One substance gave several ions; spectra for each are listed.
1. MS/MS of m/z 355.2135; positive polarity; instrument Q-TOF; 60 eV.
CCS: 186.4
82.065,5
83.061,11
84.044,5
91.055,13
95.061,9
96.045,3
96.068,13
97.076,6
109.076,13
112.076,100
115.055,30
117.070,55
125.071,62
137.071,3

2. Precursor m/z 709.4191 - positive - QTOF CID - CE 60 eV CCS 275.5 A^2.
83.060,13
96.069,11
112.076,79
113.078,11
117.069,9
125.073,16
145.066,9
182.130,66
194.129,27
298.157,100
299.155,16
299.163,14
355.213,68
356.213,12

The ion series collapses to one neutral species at 354.2062 from 355.2135 as [M+H]+; 354.2059 from 709.4191 as [2M+H]+.
formula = C20H26N4O2
fragments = from the [2M+H]+ precursor, 355.213 C20H27N4O2+, 298.157 C17H20N3O2+, 194.129 C10H16N3O+, 182.130 C9H16N3O+, 112.076 C6H10NO+
smiles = CN1CCOC(CNC(=O)C2(c3ccccc3)CC2)C1c1cncn1C
